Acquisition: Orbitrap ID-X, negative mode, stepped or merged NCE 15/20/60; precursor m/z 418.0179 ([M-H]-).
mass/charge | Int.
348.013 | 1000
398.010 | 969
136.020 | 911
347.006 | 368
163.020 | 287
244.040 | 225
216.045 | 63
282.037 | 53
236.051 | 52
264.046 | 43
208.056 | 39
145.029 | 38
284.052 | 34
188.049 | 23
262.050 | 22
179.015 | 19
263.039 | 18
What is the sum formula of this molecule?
C17H10F5NO4S
Identity:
(Rac)-PT2399
Give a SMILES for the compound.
N#Cc1cc(F)cc(Oc2ccc(S(=O)(=O)C(F)F)c3c2CC(F)(F)C3O)c1
